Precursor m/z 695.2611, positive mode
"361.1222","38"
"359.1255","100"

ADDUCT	[2M+Na]+
NEUTRAL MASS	336.1353
FORMULA	C16H21ClN4O2
INSTRUMENT	Bruker timsTOF Pro 2
COLLISION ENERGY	40 eV
CCS	256.4
